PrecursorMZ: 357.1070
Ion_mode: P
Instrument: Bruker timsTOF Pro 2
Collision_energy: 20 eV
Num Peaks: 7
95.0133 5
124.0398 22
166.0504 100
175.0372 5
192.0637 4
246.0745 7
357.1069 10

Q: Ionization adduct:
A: [M+H]+
Q: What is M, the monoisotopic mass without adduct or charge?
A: 356.0984
Q: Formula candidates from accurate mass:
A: C16H15F3N2O4 (+3.7 ppm), C14H17F5N2OS (+4.3 ppm), C14H12N8O4 (+4.4 ppm), C11H22ClN4O5P (-5.4 ppm), C15H18F5O2P (+9.2 ppm); 109 CHNOPSFCl formulas within 10 ppm
Q: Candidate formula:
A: C16H15F3N2O4
Q: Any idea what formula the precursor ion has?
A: C16H16F3N2O4+
Q: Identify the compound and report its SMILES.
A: O=C(CCNC(=O)c1ccco1)NCc1ccccc1OC(F)(F)F
Q: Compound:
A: 3-[(furan-2-yl)formamido]-N-{[2-(trifluoromethoxy)phenyl]methyl}propanamide
